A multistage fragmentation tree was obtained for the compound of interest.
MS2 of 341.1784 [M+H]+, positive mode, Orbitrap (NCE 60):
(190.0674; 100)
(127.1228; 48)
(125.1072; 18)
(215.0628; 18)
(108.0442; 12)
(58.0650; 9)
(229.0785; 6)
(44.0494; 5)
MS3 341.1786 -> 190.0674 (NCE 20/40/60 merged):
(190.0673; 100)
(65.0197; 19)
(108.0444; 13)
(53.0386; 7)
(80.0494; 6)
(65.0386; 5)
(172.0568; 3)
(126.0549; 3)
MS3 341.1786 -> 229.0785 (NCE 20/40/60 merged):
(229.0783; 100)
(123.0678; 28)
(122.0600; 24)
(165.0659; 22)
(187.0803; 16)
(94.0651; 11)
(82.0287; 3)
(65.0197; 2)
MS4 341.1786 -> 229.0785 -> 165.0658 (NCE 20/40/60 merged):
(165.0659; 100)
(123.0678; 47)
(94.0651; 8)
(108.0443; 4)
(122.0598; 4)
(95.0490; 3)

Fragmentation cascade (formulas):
C16H23F2N4O2+ -(C6H12N2)-> C10H11F2N2O2+ -(C2H2F2)-> C8H9N2O2+
- what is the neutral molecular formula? C16H22F2N4O2
- Identify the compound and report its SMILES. CN1CC2CN(C(=O)NCc3cc(OCC(F)F)ccn3)CC2C1
